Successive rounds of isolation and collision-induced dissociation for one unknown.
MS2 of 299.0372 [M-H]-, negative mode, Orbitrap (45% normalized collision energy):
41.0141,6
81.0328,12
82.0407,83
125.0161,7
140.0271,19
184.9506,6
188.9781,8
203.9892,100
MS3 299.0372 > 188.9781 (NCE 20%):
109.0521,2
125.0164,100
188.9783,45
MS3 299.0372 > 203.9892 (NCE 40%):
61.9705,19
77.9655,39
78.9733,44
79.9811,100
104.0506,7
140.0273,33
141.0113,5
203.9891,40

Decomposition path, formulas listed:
C11H12ClN4O2S- -(C4H6N4)-> C7H6ClO2S-
C11H12ClN4O2S- -(C4H5N3)-> C7H7ClNO2S-
{"formula": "C11H13ClN4O2S", "smiles": "Cc1ccc(Cl)cc1S(=O)(=O)NCCc1ncn[nH]1"}
